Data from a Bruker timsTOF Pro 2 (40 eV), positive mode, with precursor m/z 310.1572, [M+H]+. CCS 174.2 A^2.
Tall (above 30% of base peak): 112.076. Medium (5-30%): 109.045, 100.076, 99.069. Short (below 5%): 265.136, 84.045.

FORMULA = C15H20FN3O3
DIAGNOSTIC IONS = 109.045 = fluorobenzyl, 100.076 = methylene-morpholinium
SMILES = C(NC(=O)CN1CCOC(C)C1C(N)=O)c1ccc(F)cc1
